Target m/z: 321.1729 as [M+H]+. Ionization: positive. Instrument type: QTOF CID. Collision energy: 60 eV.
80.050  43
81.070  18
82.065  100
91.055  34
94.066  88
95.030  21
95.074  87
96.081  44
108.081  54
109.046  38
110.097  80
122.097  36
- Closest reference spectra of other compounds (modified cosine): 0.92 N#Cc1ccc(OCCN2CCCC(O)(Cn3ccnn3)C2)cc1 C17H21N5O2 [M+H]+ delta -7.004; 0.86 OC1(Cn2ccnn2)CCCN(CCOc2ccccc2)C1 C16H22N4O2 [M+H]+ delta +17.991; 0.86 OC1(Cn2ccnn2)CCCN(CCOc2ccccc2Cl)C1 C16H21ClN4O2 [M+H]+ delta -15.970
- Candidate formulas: C16H21FN4O2 (+2.4 ppm), C15H26ClFN2O2 (-3.3 ppm), C16H24N4OS (-4.6 ppm), C11H24N6O3S (+8.0 ppm); 27 CHNOPSFCl formulas within 10 ppm
- Formula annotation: C16H21FN4O2
- Annotate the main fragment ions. 110.097 C7H12N+; 96.081 C6H10N+; 82.065 C5H8N+
- Structural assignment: OC1(Cn2ccnn2)CCCN(CCOc2ccccc2F)C1
